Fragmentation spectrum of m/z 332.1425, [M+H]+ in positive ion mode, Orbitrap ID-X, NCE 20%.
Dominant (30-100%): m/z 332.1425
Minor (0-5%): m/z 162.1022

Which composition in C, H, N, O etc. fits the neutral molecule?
C17H21N3O2S
What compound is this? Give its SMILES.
Cc1ccc(C)c(S(=O)(=O)N2CCn3nc4c(c3C2)CCC4)c1
